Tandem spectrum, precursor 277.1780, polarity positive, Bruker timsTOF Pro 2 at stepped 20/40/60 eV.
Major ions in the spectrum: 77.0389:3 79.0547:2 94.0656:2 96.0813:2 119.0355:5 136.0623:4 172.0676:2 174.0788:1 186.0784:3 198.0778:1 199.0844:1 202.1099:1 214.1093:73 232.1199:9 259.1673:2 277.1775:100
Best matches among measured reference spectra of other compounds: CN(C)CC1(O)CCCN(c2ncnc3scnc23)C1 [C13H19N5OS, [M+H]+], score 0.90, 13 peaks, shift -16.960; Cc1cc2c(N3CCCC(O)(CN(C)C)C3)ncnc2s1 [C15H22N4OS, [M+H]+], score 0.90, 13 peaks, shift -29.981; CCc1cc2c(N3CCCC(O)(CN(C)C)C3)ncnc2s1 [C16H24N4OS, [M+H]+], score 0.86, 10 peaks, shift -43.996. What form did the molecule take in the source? [M+H]+. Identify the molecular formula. C13H20N6O. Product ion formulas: 232.1199 C11H14N5O+, 214.1093 C11H12N5+, 186.0784 C9H8N5+, 136.0623 C5H6N5+, 119.0355 C5H3N4+. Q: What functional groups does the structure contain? alcohol, tertiary amine, piperidine, pyrazole, pyrimidine. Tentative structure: CN(C)CC1(O)CCCN(c2ncnc3[nH]ncc23)C1.
